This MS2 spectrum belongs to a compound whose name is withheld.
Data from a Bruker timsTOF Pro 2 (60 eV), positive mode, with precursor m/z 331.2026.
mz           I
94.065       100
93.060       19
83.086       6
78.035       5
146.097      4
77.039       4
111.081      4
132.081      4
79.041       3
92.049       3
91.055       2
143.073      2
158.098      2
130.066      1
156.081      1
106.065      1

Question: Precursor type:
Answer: [M+H]+
Question: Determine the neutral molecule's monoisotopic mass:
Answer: 330.1943
Question: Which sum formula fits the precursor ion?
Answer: C19H27N2O3+
Question: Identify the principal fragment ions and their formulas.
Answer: 146.097 C10H12N+, 94.065 C6H8N+, 83.086 C6H11+, 78.035 C5H4N+, 77.039 C6H5+
Question: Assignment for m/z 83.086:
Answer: C6H11+
Question: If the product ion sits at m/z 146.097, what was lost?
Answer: C9H15NO3
Question: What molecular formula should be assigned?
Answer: C19H26N2O3
Question: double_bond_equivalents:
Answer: 8
Question: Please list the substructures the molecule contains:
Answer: amide; alcohol; pyridine; piperidine
Question: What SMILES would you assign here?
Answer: O=C(N1CCC(O)(Cc2ccncc2)CC1)C12CCCC1OCC2
